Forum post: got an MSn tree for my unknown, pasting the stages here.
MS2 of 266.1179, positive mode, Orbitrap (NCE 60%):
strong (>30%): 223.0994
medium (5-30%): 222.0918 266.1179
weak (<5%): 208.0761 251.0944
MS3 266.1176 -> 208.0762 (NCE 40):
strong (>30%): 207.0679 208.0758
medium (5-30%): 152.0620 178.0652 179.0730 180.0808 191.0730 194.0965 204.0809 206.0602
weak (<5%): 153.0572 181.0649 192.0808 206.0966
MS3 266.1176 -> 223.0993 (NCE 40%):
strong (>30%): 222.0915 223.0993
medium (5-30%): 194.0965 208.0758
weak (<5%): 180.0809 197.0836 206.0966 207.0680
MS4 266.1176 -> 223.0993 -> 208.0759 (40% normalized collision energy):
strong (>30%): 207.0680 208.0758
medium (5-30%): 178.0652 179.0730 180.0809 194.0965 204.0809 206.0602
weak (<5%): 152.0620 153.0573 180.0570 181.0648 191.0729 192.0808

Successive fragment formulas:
C17H16NO2+ -(C3H6O)-> C14H10NO+
C17H16NO2+ -(C2H3O)-> C15H13NO+ -(CH3)-> C14H10NO+
What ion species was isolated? [M+H]+
Which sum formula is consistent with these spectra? C17H15NO2
Into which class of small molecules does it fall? Organoheterocyclic compounds > Quinolines and derivatives > Phenylquinolines
Give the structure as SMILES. COc1ccc2c(-c3ccc(O)c(C)c3)ccnc2c1
